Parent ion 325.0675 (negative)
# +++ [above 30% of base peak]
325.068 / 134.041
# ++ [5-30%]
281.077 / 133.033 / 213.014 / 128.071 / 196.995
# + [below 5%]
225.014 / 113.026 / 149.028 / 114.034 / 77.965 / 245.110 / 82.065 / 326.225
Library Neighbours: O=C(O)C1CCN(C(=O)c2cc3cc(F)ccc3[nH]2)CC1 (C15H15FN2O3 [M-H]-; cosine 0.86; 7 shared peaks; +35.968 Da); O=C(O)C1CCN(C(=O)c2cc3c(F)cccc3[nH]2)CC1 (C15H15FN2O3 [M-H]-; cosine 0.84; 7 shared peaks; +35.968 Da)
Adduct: [M-H]-
Formula: C14H15FN2O4S
Precursor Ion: C14H14FN2O4S-
Smiles: CC1(C(=O)O)CCN(S(=O)(=O)c2c[nH]c3cccc(F)c23)C1
Instrument: Bruker timsTOF Pro 2
Collision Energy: stepped 20/40/60 eV
Ccs: 165.9
